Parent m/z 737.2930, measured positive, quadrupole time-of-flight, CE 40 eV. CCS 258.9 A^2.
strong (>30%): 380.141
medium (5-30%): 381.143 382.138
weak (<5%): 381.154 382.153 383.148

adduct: [2M+Na]+
formula: C19H23N3O2S
